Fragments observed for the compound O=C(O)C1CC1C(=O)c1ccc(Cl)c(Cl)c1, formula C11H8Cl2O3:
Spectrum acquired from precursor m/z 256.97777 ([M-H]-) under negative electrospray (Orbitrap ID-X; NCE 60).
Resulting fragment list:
big peaks (30-100%)	67.01829 [C4H3O-]
mid-size peaks (5-30%)	41.00276 [C2HO-]	141.03372 [C10H5O-]	144.96077 [C6H3Cl2-]
small peaks (0-5%)	177.01056 [C10H6ClO-]
